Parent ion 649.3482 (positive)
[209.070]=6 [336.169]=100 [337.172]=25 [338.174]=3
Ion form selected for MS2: [2M+Na]+
Neutral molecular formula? C18H23N3O2
IHD? 9
Top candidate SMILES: O=C(NCCc1ccc2[nH]ccc2c1)N1C2CCC1CC(O)C2
MS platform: Bruker timsTOF Pro 2
Energy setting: 60 eV
CCS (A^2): 246.2
